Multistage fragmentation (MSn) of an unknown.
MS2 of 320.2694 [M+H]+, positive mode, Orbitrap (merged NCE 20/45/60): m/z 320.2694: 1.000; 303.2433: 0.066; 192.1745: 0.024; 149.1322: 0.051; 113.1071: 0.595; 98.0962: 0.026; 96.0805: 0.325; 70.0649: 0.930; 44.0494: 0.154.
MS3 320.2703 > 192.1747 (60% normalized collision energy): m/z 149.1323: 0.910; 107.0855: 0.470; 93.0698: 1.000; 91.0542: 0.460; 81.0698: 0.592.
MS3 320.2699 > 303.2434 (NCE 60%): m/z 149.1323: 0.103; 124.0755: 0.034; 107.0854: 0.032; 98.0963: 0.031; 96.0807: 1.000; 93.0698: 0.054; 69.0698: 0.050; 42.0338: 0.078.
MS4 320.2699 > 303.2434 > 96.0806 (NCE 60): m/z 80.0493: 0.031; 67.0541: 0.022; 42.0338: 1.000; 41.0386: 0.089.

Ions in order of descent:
C19H34N3O+ -(C6H12N2O)-> C13H22N+
C19H34N3O+ -(H3N)-> C19H31N2O+ -(C13H21NO)-> C6H10N+
Elemental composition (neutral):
C19H33N3O
SMILES:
CN(CC12CC3CC(CC(C3)C1)C2)C(=O)CN1CCC(N)CC1
